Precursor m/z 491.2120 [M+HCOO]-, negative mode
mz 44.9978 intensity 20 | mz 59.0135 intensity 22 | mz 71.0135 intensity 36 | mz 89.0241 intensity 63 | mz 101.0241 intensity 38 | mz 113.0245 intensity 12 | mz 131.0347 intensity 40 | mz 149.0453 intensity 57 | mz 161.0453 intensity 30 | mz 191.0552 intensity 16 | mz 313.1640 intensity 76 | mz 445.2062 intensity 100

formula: C21H34O10
fragments: 445.2062 C21H33O10-, 313.1640 C16H25O6-, 89.0241 C3H5O3-
diagnostic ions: 113.0245 = hexuronic-acid or hexose ring fragment; 59.0135 = acetate or sugar cross-ring ion
np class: Terpenoids / Monoterpenoids / Pinane monoterpenoids
groups: alcohol; glycoside
smiles: CC1(C)C2CC=C(COC3OC(COC4OCC(O)C(O)C4O)C(O)C(O)C3O)C1C2
name: [(1S,5R)-6,6-Dimethylbicyclo[3.1.1]hept-2-en-2-yl]methyl 6-O-alpha-L-arabinopyranosyl-beta-D-glucopyranoside
main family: Crassulaceae
instrument: Orbitrap ID-X
collision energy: NCE 30
